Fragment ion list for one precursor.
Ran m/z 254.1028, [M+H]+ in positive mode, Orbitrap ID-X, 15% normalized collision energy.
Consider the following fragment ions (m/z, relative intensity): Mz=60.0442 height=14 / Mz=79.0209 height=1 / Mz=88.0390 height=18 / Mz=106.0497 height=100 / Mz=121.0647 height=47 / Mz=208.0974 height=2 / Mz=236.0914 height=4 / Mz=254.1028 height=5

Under [M+H]+, neutral M equals 254.1028 - 1.0073 = 253.0955 Da.
There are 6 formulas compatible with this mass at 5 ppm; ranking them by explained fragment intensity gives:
C12H15NO5 +2.0 ppm, 99%
C9H16FNO6 -2.5 ppm, 72%
C13H11N5O -3.3 ppm, 33%
Under C12H15NO5, m/z 236.0914 reads as C12H14NO4+; under C9H16FNO6 it has no valid formula.
Since C12H15NO5 explains more fragment intensity than any rival, it was chosen (+2.0 ppm, RDBE 6).
Breaking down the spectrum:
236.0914 C12H14NO4+, loss of water (H2O)
121.0647 C8H9O+, loss of C4H7NO4; methoxybenzyl
106.0497 C3H8NO3+, loss of C9H8O2
88.0390 C3H6NO2+, loss of C9H10O3
60.0442 C2H6NO+, loss of C10H10O4
Identified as COc1ccc(CC(=O)NC(CO)C(=O)O)cc1 (molecular formula C12H15NO5).
